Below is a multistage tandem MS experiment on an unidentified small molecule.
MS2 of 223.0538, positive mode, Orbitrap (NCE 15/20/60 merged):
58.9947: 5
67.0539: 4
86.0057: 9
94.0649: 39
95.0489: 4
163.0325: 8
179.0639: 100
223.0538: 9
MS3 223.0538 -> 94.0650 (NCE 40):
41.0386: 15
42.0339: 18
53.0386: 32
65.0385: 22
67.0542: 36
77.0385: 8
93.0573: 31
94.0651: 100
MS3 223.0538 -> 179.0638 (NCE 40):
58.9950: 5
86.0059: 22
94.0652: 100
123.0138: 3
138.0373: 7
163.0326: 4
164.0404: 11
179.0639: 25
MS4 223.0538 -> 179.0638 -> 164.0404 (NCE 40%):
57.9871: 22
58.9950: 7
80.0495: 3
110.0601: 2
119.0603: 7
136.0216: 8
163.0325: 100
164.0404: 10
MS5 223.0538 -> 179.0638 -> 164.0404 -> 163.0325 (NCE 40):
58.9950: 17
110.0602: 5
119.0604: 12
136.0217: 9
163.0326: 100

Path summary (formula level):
C10H11N2O2S+ -(C4H3NO2S)-> C6H8N+
C10H11N2O2S+ -(CO2)-> C9H11N2S+ -(CH3)-> C8H8N2S+ -(H)-> C8H7N2S+
adduct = [M+H]+
formula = C10H10N2O2S
smiles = Cc1cc(C(=O)O)c(C)n1-c1nccs1
